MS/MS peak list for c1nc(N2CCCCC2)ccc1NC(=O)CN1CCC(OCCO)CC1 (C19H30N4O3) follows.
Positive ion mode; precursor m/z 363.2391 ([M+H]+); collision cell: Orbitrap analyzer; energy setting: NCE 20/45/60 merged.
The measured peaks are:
# STRONG
44.049 [C2H6N+] / 96.081 [C6H10N+] / 158.118 [C8H16NO2+] / 178.134 [C10H16N3+] / 363.238 [C19H31N4O3+]
# MEDIUM
70.065 [C4H8N+] / 98.096 [C6H12N+] / 114.091 [C6H12NO+] / 176.118 [C10H14N3+] / 190.134 [C11H16N3+] / 218.129 [C12H16N3O+] / 301.203 [C17H25N4O+]
# WEAK
45.033 [C2H5O+] / 71.049 [C4H7O+] / 84.081 [C5H10N+] / 115.075 [C6H11O2+] / 162.066 [C8H8N3O+] / 163.123 [C10H15N2+] / 204.113 [C11H14N3O+] / 216.113 [C12H14N3O+]
